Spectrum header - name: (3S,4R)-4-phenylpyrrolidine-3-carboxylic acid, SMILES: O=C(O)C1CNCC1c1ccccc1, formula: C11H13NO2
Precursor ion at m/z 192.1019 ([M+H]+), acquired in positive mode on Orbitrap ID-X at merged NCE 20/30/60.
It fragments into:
strong (>30%): 129.0696 145.0646 174.0913 192.1019
medium (5-30%): 91.0539 115.0540 117.0696 128.0619
